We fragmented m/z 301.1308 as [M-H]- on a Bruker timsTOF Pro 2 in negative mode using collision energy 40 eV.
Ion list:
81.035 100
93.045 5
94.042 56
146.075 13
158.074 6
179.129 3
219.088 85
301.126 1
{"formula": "C15H18N4O3", "smiles": "Cc1ccoc1C(=O)NC1CCOCC1Nc1ccncn1", "name": "3-methyl-N-[(3S,4S)-3-[(pyrimidin-4-yl)amino]oxan-4-yl]furan-2-carboxamide"}
